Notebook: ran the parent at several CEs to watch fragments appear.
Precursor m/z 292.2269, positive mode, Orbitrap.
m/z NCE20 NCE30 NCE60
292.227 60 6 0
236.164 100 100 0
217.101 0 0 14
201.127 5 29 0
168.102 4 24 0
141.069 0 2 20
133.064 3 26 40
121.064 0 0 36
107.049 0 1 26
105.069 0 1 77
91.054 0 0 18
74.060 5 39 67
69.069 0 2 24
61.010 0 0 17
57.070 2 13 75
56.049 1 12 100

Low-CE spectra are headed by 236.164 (C14H22NO2+); high-CE spectra are headed by 56.049 (C3H6N+).
Q: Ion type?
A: [M+H]+
Q: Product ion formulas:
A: 236.164 C14H22NO2+; 201.127 C14H17O+; 168.102 C9H14NO2+; 141.069 C11H9+; 133.064 C9H9O+; 121.064 C8H9O+; 107.049 C7H7O+; 105.069 C8H9+
Q: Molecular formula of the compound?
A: C18H29NO2
Q: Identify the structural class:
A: Benzenoids / Phenol ethers
Q: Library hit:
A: penbutolol
Q: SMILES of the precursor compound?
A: CC(C)(C)NCC(O)COc1ccccc1C1CCCC1
